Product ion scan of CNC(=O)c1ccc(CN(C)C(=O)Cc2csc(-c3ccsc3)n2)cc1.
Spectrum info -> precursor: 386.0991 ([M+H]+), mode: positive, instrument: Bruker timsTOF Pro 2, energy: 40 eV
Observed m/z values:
>30% | 120.0812 [C8H10N+], 148.0763 [C9H10NO+]
5-30% | 179.1185 [C10H15N2O+], 179.9942 [C8H6NS2+], 268.0251, 270.0411, 296.0203 [C16H10NOS2+]
<5% | 91.0540 [C7H7+], 107.0494 [C7H7O+], 181.9901, 207.9887 [C9H6NOS2+], 327.0626 [C17H15N2OS2+], 355.0581 [C18H15N2O2S2+]
